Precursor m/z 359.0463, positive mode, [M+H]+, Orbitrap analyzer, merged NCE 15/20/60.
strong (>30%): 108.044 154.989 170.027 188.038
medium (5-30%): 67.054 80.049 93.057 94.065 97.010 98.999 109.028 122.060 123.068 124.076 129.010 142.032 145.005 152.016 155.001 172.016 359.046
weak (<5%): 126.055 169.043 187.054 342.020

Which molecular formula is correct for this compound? C14H15ClN2O5S
Tentative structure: C12(CN(C(=O)c3ccc(Cl)c(O)c3)C1)C(C(N)=O)CCS2(=O)=O
What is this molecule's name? 2-(4-chloro-3-hydroxybenzoyl)-5,5-dioxo-5lambda6-thia-2-azaspiro[3.4]octane-8-carboxamide
